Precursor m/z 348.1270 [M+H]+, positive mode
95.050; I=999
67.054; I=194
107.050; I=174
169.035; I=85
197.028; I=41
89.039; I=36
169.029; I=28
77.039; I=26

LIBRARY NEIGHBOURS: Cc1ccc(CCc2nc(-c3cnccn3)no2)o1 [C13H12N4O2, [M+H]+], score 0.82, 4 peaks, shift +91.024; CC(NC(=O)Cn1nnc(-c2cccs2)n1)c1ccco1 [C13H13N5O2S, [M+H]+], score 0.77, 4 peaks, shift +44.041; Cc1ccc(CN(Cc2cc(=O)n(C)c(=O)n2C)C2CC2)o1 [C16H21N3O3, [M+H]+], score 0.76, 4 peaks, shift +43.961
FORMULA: C18H21NO4S
PRECURSOR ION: C18H22NO4S+
FRAGMENTS: 197.028 C9H9O3S+; 107.050 C7H7O+; 95.050 C6H7O+; 89.039 C7H5+; 67.054 C5H7+
DIAGNOSTIC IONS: 77.039 = phenyl
SMILES: Cc1ccc(S(C)(=O)=O)cc1C(=O)N(C1CC1)C(C)c1ccco1
INSTRUMENT: Bruker timsTOF Pro 2
COLLISION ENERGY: 60 eV
CCS: 191.9
